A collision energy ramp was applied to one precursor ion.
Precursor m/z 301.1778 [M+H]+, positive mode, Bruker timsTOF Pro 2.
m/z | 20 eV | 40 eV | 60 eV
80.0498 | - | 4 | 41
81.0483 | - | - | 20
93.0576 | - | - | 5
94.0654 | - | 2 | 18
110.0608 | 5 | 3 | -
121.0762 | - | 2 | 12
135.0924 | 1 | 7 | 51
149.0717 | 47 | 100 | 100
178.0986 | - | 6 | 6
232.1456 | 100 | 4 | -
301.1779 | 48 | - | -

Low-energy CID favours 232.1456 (C13H18N3O+), whereas high-energy CID favours 149.0717 (C8H9N2O+).
1. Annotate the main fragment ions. 232.1456 C13H18N3O+, 149.0717 C8H9N2O+, 121.0762 C7H9N2+, 94.0654 C6H8N+, 80.0498 C5H6N+
2. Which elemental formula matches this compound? C15H20N6O
3. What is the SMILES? Cn1nc(C(=O)N2CCCC(n3ccnn3)C2)cc1C1CC1
4. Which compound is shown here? 1-(5-cyclopropyl-1-methyl-1H-pyrazole-3-carbonyl)-3-(1H-1,2,3-triazol-1-yl)piperidine
